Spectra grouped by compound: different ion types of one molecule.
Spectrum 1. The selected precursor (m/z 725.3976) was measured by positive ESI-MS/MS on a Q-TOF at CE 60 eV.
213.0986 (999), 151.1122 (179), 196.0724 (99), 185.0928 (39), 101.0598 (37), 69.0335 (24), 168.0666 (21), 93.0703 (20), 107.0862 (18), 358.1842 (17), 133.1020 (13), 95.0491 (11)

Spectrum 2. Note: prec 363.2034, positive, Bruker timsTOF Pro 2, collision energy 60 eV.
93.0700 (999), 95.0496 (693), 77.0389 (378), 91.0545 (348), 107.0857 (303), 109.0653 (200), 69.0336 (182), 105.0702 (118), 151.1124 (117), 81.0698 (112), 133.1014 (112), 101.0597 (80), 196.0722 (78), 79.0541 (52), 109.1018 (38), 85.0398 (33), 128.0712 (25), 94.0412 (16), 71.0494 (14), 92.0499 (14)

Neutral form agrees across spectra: 362.1952 from 725.3976 as [2M+H]+; 362.1961 from 363.2034 as [M+H]+.
{"formula": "C18H26N4O4", "fragments": "from the [M+H]+ precursor, 107.0857 C8H11+; 95.0496 C6H7O+; 93.0700 C7H9+; 91.0545 C7H7+; 77.0389 C6H5+", "smiles": "COC1COCC1n1cc(C(=O)NC23CC4CC(CC(O)(C4)C2)C3)nn1"}
